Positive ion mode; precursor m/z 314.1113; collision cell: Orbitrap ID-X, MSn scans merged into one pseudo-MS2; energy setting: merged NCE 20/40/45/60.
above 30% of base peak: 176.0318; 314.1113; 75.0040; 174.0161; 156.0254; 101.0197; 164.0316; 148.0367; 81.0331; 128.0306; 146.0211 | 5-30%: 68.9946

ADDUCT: [M+H]+
FORMULA: C14H14F3N3O2
SMILES: O=C1CC2(CCN(C(=O)c3cncc(C(F)(F)F)c3)C2)CN1
